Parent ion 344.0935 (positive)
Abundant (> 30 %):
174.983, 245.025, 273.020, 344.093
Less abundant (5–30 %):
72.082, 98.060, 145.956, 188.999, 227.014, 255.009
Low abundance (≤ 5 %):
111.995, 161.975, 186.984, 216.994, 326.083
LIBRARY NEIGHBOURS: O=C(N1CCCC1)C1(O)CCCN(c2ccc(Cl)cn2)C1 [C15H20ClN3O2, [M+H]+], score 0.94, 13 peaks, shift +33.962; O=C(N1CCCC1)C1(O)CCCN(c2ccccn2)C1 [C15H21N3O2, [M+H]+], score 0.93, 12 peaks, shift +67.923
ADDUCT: [M+H]+
FORMULA: C15H19Cl2N3O2
PRECURSOR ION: C15H20Cl2N3O2+
FRAGMENTS: 273.020 C11H11Cl2N2O2+, 255.009 C11H9Cl2N2O+, 245.025 C10H11Cl2N2O+, 227.014 C10H9Cl2N2+, 188.999 C7H7Cl2N2+, 174.983 C6H5Cl2N2+, 98.060 C5H8NO+, 72.082 C4H10N+
SMILES: Clc1cc(Cl)cnc1N1CCCC(O)(C(=O)N2CCCC2)C1
NAME: 1-(3,5-dichloropyridin-2-yl)-3-(pyrrolidine-1-carbonyl)piperidin-3-ol
INSTRUMENT: Bruker timsTOF Pro 2
COLLISION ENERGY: stepped 20/40/60 eV
CCS: 174.4
